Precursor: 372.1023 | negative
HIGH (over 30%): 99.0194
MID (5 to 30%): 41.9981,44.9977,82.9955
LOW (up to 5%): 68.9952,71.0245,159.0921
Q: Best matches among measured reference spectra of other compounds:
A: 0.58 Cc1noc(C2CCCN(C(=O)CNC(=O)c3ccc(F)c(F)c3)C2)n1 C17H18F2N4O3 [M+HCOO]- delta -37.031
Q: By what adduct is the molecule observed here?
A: [M+HCOO]-
Q: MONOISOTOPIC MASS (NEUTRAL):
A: 327.1041
Q: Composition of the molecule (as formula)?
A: C17H17N3O2S
Q: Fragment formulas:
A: 99.0194 C3H3N2O2-, 82.9955 C4H3S-, 41.9981 CNO-
Q: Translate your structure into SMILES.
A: O=C(CNC(=O)c1cccs1)NCCc1c[nH]c2ccccc12
Q: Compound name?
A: N-[2-(1H-indol-3-yl)ethyl]-2-[(thiophen-2-yl)formamido]acetamide
Q: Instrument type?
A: Orbitrap ID-X
Q: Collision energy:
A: NCE 60%
